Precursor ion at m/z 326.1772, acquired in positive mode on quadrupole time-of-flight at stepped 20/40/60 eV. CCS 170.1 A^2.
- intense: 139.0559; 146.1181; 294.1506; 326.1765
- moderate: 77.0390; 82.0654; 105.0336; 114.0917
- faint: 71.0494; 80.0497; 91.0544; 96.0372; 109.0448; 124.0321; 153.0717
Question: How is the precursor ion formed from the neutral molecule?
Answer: [M+H]+
Question: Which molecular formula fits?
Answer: C17H24FNO4
Question: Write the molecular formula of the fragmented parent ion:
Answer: C17H25FNO4+
Question: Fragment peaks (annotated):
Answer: 294.1506 C16H21FNO3+, 146.1181 C7H16NO2+, 139.0559 C8H8FO+, 114.0917 C6H12NO+, 105.0336 C7H5O+, 82.0654 C5H8N+, 80.0497 C5H6N+, 77.0390 C6H5+
Question: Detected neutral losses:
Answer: CH4O (methanol) to 294.1506
Question: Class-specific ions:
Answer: 109.0448 = fluorobenzyl; 77.0390 = phenyl
Question: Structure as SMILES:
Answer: COCC1CC(OC)CN1C(=O)CCc1ccc(OC)c(F)c1
